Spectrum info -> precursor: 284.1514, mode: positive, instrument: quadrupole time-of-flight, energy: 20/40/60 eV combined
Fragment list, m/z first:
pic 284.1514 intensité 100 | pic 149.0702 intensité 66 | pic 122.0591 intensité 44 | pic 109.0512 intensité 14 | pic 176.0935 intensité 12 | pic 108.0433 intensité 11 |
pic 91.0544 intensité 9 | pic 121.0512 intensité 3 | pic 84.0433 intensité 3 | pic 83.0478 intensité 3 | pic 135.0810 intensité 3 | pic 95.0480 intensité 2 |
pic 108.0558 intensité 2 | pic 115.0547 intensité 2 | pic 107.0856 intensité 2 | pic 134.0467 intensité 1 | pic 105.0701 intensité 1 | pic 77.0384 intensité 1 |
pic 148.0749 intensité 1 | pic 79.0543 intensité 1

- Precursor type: [M+H]+
- Anyone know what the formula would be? C15H17N5O
- Which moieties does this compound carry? benzene ring; pyrimidine
- Candidate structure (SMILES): Cc1ccc(OCCNc2cc(C)nc3ncnn23)cc1
